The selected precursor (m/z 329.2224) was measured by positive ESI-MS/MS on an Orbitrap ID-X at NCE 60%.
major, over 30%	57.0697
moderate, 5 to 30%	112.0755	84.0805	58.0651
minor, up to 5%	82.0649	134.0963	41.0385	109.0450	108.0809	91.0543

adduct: [M+H]+
neutral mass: 328.2151
precursor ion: C20H29N2O2+
fragments: 112.0755 C6H10NO+; 84.0805 C5H10N+; 82.0649 C5H8N+; 58.0651 C3H8N+; 57.0697 C4H9+
diagnostic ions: 84.0805 = tetrahydropyridinium (piperidine type), 57.0697 = butyl cation
formula: C20H28N2O2
rdbe: 8
groups: amide, benzene ring, piperidine
smiles: CC1Cc2ccccc2N1C(=O)C1CCN(C(=O)C(C)(C)C)CC1
